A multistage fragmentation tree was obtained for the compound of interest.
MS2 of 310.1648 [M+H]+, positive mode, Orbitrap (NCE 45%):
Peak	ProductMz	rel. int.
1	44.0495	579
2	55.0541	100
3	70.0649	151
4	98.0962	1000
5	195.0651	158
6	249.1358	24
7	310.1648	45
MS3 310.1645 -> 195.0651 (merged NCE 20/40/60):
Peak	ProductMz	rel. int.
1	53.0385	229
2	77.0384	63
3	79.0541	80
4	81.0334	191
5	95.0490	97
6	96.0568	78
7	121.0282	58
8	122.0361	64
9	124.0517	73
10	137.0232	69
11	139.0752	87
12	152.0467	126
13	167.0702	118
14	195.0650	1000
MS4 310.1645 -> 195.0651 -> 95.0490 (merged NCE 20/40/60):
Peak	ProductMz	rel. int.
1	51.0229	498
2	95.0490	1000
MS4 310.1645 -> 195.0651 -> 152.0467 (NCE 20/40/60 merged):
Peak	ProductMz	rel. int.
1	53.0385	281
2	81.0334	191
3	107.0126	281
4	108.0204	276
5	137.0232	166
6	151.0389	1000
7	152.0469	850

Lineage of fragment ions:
C16H24NO5+ -(C6H13NO)-> C10H11O4+ -(C4H4O3)-> C6H7O+
C16H24NO5+ -(C6H13NO)-> C10H11O4+ -(C2H3O)-> C8H8O3+
{"formula": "C16H23NO5", "smiles": "COc1cc(C(=O)OC2CCN(C)CC2)cc(OC)c1OC"}
